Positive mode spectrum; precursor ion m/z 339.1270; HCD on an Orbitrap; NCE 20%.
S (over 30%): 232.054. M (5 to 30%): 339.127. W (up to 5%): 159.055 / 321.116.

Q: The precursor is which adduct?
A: [M+H]+
Q: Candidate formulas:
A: C17H20ClFN2O2 (0.0 ppm), C10H14N10O4 (-0.7 ppm), C18H18N4OS (-1.2 ppm), C13H21F2N2O4P (-2.9 ppm); 34 CHNOPSFCl formulas within 5 ppm
Q: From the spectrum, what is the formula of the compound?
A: C18H18N4OS
Q: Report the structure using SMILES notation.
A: c1cc(C)ccc1NC(=O)CSc1nnc(-c2ccccc2)n1C
